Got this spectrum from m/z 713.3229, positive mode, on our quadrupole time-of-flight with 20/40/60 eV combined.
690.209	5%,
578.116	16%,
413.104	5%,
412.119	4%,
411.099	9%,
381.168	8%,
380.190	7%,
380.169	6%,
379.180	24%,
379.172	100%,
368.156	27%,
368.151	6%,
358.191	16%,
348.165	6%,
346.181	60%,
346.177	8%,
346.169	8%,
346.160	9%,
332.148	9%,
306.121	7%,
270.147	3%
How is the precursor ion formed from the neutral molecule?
[2M+Na]+
Neutral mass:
345.1664
Top-ranked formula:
C16H22F3N3O2
Any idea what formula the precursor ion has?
C32H44F6N6NaO4+
Connectivity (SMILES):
CC1CC(NC(=O)NCc2ccccc2OCC(F)(F)F)CCN1
Name:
3-(2-methylpiperidin-4-yl)-1-{[2-(2,2,2-trifluoroethoxy)phenyl]methyl}urea
